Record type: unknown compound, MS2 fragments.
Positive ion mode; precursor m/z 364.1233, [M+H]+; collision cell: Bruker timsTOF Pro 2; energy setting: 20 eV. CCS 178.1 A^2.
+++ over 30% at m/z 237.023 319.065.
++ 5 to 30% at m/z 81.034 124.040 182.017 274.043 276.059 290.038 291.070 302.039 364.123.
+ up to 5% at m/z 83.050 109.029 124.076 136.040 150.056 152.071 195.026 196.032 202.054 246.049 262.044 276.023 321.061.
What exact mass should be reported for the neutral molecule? 363.1150
Composition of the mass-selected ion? C18H20ClFN3O2+
Which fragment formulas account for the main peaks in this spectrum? 319.065 C16H13ClFN2O2+; 302.039 C16H10ClFNO2+; 291.070 C15H13ClFN2O+; 237.023 C11H7ClFN2O+; 124.040 C6H6NO2+
What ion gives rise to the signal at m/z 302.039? C16H10ClFNO2+
What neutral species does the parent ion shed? C2H7N (dimethylamine or ethylamine) to 319.065
What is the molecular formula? C18H19ClFN3O2
From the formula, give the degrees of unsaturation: 10
What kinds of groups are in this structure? amide; tertiary amine; benzene ring; indole; furan; aryl fluoride; aryl chloride
Predicted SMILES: CN(C)Cc1ccc(C(=O)NCCc2c[nH]c3c(F)cc(Cl)cc23)o1
